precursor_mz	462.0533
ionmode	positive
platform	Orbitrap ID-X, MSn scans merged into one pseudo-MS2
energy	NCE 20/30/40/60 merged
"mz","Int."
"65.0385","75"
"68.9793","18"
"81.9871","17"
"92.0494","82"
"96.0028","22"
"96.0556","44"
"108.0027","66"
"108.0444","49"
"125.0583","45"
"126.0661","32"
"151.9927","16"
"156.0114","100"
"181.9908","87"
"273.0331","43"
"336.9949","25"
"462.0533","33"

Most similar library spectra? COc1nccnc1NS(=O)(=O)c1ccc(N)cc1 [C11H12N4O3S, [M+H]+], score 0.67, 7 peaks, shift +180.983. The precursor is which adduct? [M+H]+. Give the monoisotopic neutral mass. 461.0464. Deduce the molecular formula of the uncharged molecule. C18H15N5O6S2. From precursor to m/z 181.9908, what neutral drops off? C11H12N4O3S. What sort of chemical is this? Benzenoids > Benzene and substituted derivatives > Benzenesulfonamides. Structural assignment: C(=O)(C=Cc1ccc([N+](=O)[O-])s1)Nc1ccc(S(=O)(=O)Nc2nccnc2OC)cc1. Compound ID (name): Necrosulfonamide.
